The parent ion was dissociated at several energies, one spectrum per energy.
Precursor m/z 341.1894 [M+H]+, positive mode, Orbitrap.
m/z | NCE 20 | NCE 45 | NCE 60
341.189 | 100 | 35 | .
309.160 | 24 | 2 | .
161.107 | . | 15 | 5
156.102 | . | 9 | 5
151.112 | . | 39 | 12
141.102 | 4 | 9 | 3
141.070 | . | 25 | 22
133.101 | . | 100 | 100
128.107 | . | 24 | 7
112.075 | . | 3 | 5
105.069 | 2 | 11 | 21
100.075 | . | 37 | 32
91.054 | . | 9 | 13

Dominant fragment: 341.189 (C17H29N2O3S+) at low energy, 133.101 (C10H13+) at high energy.
Assign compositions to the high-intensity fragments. 133.101 C10H13+; 128.107 C7H14NO+; 100.075 C5H10NO+. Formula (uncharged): C17H28N2O3S. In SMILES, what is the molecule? Cc1cc(C)c(C)c(S(=O)(=O)NCCCN2CCOCC2)c1C.
